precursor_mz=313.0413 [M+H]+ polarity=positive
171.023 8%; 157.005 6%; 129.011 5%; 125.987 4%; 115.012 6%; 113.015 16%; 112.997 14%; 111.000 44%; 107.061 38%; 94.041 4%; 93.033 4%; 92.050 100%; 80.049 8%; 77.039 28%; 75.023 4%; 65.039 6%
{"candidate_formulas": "C21H9ClO (-0.5 ppm), C13H13ClN2O3S (+1.5 ppm), C14H8N4O3S (+7.4 ppm); 91 CHNOPSFCl formulas within 10 ppm", "formula": "C13H13ClN2O3S", "precursor_ion": "C13H14ClN2O3S+", "fragments": "111.000 C6H4Cl+, 107.061 C6H7N2+, 92.050 C6H6N+", "groups": "methoxy; sulfonamide; benzene ring; pyridine; aryl chloride", "smiles": "COc1ccc(Cl)cc1S(=O)(=O)NCc1ccccn1", "instrument": "Bruker timsTOF Pro 2", "collision_energy": "40 eV", "ccs": "168.4"}
